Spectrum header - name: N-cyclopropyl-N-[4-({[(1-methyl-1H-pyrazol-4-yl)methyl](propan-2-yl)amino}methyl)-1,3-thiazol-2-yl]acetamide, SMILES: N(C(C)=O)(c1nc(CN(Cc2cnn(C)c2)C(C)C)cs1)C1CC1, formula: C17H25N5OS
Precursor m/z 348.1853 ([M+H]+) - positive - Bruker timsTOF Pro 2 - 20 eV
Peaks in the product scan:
1) 95.061:999
2) 195.059:118
3) 247.102:274
4) 252.118:426
5) 266.133:87
6) 277.113:37
7) 289.112:91
8) 306.175:27
9) 348.186:528
